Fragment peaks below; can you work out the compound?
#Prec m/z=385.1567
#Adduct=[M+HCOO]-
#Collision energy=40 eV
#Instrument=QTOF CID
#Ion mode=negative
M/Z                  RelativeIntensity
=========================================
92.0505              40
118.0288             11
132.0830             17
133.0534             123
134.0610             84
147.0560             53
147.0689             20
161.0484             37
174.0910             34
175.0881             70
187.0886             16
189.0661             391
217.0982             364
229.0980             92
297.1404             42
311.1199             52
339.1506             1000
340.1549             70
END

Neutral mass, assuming [M+HCOO]-: 385.1567 - 44.9982 = 340.1585 Da.
Accurate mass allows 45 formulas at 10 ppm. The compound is C20H21FN2O2 (-0.6 ppm, 11 rings plus double bonds).
Interpretation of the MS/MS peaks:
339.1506 C20H20FN2O2-, loss of formic acid from the adduct (CH2O2)
229.0980 C13H13N2O2-, loss of C8H9FO2
217.0982 C12H13N2O2-, loss of C9H9FO2
189.0661 C10H9N2O2-, loss of C11H13FO2
175.0881 C10H11N2O-, loss of C11H11FO3
134.0610 C8H8NO-, loss of C13H14FNO3
133.0534 C8H7NO-, loss of C13H15FNO3
Substructure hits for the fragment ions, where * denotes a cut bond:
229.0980 *CN(C(=O)c1ccc(NC(C)=O)cc1)C1CC1
217.0982 *N(C(=O)c1ccc(NC(C)=O)cc1)C1CC1
189.0661 *CN(*)C(=O)c1ccc(NC(C)=O)cc1
175.0881 *Nc1ccc(C(=O)N(*)C2CC2)cc1
Spectrum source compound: CC(=O)Nc1ccc(C(=O)N(CCc2cccc(F)c2)C2CC2)cc1, C20H21FN2O2.
